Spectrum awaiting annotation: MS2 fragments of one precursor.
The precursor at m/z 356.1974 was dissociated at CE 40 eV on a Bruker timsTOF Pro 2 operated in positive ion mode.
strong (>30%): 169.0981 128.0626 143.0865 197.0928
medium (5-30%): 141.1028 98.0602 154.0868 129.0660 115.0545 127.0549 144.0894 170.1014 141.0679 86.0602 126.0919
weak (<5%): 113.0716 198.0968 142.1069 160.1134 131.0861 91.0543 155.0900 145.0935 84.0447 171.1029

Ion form [M+H]+; neutral M computed as 356.1974 - 1.0073 = 355.1901.
Candidates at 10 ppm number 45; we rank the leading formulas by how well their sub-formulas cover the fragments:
C20H25N3O3 +1.5 ppm, 93%
C17H26FN3O4 -1.7 ppm, 93%
C10H26FN9O2S -3.7 ppm, 93%
C14H26N7O2P +4.4 ppm, 93%
Result: C20H25N3O3 (+1.5 ppm, RDBE 10). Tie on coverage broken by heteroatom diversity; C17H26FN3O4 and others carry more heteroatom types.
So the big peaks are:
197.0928 C9H13N2O3+, loss of C11H13N
169.0981 C8H13N2O2+, loss of C12H13NO
154.0868 C8H12NO2+, loss of C12H14N2O
143.0865 C11H11+, loss of C9H15N3O3
141.1028 C7H13N2O+, loss of C13H13NO2
128.0626 C10H8+, loss of C10H18N3O3
98.0602 C5H8NO+, loss of C15H18N2O2
All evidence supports C20H25N3O3 with the connectivity CC1(C)NC(=O)N(CCCC(=O)N2CC=C(c3ccccc3)CC2)C1=O.
